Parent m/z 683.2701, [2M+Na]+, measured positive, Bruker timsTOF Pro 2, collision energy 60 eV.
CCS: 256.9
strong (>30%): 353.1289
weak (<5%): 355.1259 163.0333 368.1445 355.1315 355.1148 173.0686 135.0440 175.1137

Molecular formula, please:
C18H22N2O2S
Identified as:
1-(3-methoxyphenyl)-N-[(2-methyl-1,3-thiazol-4-yl)methyl]cyclopentane-1-carboxamide
Can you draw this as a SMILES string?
COc1cccc(C2(C(=O)NCc3csc(C)n3)CCCC2)c1
